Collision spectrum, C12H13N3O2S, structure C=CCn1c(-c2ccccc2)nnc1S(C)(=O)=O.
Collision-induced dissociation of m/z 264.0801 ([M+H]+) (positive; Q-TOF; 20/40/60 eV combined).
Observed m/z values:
77.039,8
103.042,2
104.050,28
119.061,2
146.073,8
184.087,5
185.094,3
186.103,14
224.050,45
226.047,3
264.081,100
CCS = 154.5
